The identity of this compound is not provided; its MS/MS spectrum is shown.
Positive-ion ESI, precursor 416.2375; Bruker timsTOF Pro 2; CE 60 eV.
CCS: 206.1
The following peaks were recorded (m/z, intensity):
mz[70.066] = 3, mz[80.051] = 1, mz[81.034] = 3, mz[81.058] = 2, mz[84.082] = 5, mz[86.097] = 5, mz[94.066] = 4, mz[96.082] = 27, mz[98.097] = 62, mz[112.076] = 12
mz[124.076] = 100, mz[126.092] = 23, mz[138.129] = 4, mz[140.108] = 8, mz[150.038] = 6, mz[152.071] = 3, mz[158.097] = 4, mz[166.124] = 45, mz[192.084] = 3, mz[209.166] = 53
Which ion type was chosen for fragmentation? [M+H]+
Which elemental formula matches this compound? C23H33N3O2S
Output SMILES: CC1CCN(C(=O)CN2CCC(C(=O)N3CCCCC3)CC2)c2ccccc2S1
Putative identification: 1-(2-methyl-2,3,4,5-tetrahydro-1,5-benzothiazepin-5-yl)-2-[4-(piperidine-1-carbonyl)piperidin-1-yl]ethan-1-one
